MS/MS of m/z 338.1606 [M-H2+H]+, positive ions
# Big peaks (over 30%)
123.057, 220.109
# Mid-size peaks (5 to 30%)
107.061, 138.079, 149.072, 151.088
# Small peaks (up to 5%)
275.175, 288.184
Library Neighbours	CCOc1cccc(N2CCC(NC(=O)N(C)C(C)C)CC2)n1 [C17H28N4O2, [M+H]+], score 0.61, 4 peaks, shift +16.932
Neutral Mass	339.1695
Formula	C18H21N5O2
Fragments	220.109 C11H14N3O2+, 123.057 C6H7N2O+, 107.061 C6H7N2+
Rdbe	11
Smiles	Cc1cc(CNC(=O)N2CCCN(c3ccccc3C#N)CC2)no1
Instrument	Bruker timsTOF Pro 2
Collision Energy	20/40/60 eV combined
Ccs	174.0
